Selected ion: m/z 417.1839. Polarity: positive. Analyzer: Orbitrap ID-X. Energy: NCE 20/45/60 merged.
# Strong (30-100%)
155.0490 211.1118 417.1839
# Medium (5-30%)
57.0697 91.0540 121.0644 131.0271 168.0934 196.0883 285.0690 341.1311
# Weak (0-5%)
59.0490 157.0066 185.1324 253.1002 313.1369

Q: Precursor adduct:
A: [M+H]+
Q: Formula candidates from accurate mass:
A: C22H28N2O4S (-0.9 ppm), C23H29O5P (+3.3 ppm), C19H29FN2O5S (-3.6 ppm), C19H30Cl2N4O2 (+4.9 ppm); 74 CHNOPSFCl formulas within 5 ppm
Q: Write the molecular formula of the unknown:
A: C22H28N2O4S
Q: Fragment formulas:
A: 341.1311 C19H21N2O2S+; 313.1369 C18H21N2OS+; 285.0690 C15H13N2O2S+; 211.1118 C15H15O+; 196.0883 C14H12O+; 131.0271 C4H7N2OS+; 91.0540 C7H7+; 57.0697 C4H9+
Q: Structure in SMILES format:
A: COCCOC(=O)C1=C(C)N=C2SC(C)C(=O)N2C1c1ccc(C(C)(C)C)cc1
